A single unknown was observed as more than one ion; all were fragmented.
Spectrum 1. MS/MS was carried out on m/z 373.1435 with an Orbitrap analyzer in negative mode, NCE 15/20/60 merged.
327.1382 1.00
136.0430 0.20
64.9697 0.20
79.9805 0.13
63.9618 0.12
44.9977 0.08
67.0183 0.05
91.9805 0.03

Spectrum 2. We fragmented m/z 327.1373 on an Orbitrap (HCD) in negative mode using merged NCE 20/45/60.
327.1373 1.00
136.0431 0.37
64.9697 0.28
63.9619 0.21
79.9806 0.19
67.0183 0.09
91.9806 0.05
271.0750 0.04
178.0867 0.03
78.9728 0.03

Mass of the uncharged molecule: 328.1453 from 373.1435 as [M+HCOO]-; 328.1446 from 327.1373 as [M-H]-.
{"formula": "C15H24N2O4S", "fragments": "from the [M-H]- precursor, 136.0431 C4H10NO2S-; 79.9806 H2NO2S-; 67.0183 C4H3O-; 64.9697 HO2S-; 63.9619 O2S-", "smiles": "CCCCS(=O)(=O)NCC1CCN(C(=O)c2ccoc2)CC1"}
